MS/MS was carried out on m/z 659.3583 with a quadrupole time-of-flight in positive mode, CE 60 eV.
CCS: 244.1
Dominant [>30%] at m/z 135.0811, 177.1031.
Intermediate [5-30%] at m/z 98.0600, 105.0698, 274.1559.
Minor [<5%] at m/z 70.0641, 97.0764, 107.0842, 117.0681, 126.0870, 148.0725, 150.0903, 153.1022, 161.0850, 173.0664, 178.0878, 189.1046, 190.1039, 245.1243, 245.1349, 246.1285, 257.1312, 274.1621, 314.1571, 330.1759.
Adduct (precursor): [2M+H]+
Determine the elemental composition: C18H23N3O3
Annotated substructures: amide, methoxy, benzene ring, pyrrolidine
SMILES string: CCC(=O)N1CCC(c2nc(Cc3cc(C)ccc3OC)no2)C1
